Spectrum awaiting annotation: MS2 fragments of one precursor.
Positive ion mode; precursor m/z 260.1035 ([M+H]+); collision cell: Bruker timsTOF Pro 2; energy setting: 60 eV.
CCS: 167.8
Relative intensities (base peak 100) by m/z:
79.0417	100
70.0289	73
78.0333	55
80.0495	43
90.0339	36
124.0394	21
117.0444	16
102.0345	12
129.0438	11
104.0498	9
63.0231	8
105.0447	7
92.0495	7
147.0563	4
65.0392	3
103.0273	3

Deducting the [M+H]+ adduct from the precursor gives 260.1035 - 1.0073 = 259.0962 Da.
My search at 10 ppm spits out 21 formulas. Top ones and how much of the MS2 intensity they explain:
C13H13N3O3 +2.1 ppm, 100%
C10H14FN3O4 -2.4 ppm, 92%
C7H14N7O2P +6.0 ppm, 96%
Fragment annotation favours C13H13N3O3, with a +2.1 ppm error and RDBE of 9.
Can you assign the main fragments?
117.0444 C7H5N2+, loss of C6H9NO3
80.0495 C5H6N+, loss of C8H8N2O3
79.0417 C5H5N+, loss of C8H9N2O3
78.0333 C5H4N+, loss of C8H10N2O3
70.0289 C3H4NO+, loss of C10H10N2O2
The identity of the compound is O=C(c1cc(-c2cccnc2)on1)N1CCOCC1, formula C13H13N3O3.
